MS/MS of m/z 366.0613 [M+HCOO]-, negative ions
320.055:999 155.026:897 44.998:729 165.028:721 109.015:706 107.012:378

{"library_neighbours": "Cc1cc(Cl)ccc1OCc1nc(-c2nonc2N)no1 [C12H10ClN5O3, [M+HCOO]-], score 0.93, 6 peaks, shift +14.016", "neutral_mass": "321.0629", "formula": "C13H12ClN5O3", "groups": "benzene ring; aryl chloride", "smiles": "Cc1cc(OCc2nc(-c3nonc3N)no2)cc(C)c1Cl", "instrument": "Orbitrap ID-X", "collision_energy": "NCE 20"}
